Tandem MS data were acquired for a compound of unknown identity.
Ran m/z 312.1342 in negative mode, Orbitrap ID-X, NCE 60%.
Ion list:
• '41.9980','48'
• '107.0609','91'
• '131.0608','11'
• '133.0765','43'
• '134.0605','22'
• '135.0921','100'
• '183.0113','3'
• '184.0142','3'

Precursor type [M-H]-; M(neutral) = 312.1342 + 1.0073 = 313.1415 Da.
Elemental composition C17H19N3O3 (-3.7 ppm, RDBE 10), picked from 18 formulas within 5 ppm.
Major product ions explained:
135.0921 C8H11N2-, loss of C9H7NO3
134.0605 C8H8NO-, loss of C9H10N2O2
133.0765 C8H9N2-, loss of C9H9NO3
131.0608 C8H7N2-, loss of C9H11NO3
107.0609 C6H7N2-, loss of C11H11NO3
41.9980 CNO-, loss of C16H18N2O2; cyanate
Verdict: 4-[(2-{5H,6H,7H,8H-imidazo[1,2-a]pyridin-2-yl}acetamido)methyl]benzoic acid, formula C17H19N3O3, SMILES O=C(Cc1cn2c(n1)CCCC2)NCc1ccc(C(=O)O)cc1.
